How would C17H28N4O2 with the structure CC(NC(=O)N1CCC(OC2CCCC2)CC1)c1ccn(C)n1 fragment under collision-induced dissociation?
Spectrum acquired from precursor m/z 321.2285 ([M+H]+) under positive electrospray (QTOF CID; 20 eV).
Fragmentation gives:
strong (>30%): 109.0765 [C6H9N2+]
medium (5-30%): 84.0815 [C5H10N+] 128.0709 [C6H10NO2+] 152.0822 [C7H10N3O+] 170.1543 [C10H20NO+] 196.1339 [C11H18NO2+] 213.1603 [C11H21N2O2+] 321.2289 [C17H29N4O2+]
CCS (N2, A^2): 185.1
